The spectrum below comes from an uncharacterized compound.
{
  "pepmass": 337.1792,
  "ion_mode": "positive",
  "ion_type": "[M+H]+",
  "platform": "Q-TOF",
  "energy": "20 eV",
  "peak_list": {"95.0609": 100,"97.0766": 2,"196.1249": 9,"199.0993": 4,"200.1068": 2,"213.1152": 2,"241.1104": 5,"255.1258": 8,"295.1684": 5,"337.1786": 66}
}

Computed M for [M+H]+: 337.1792 - 1.0073 = 336.1719
40 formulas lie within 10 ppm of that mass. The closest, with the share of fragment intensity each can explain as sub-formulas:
C12H22F2N6O3 -0.7 ppm, 100%
C17H25ClN4O +0.7 ppm, 100%
C15H21FN6O2 +2.7 ppm, 100%
C18H20N6O +6.1 ppm, 100%
Fragment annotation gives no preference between C15H21FN6O2 and C18H20N6O; C15H21FN6O2 is the formula (+2.7 ppm, RDBE 8).
Interpreting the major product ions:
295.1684 C13H20FN6O+, loss of C2H2O
255.1258 C11H16FN4O2+, loss of C4H6N2
241.1104 C10H14FN4O2+, loss of C5H8N2
199.0993 C8H12FN4O+, loss of C7H10N2O
196.1249 C10H15FN3+, loss of C5H7N3O2
Annotation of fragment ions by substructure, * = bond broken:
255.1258 *CN1CC(F)CC1CN(C)C(=O)c1noc(C)n1
241.1104 *N1CC(F)CC1CN(C)C(=O)c1noc(C)n1
196.1249 *CC1CC(F)CN1Cc1ccnn1C
Match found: C15H21FN6O2 / Cc1nc(C(=O)N(C)CC2CC(F)CN2Cc2ccnn2C)no1
